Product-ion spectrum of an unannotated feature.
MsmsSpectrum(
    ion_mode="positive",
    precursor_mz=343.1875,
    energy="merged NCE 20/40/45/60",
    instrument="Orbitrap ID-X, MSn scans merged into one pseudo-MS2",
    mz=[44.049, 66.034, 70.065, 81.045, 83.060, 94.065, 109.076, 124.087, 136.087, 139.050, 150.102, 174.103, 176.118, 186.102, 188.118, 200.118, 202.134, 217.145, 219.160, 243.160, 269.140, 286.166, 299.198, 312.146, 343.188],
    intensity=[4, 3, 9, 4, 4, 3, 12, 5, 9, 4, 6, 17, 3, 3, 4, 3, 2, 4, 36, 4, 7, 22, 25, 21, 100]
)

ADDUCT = [M+H]+
FORMULA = C17H22N6O2
SMILES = Cc1ncnc(N2CC3CN(c4cc(=O)n(C)c(=O)[nH]4)CC3C2)c1C
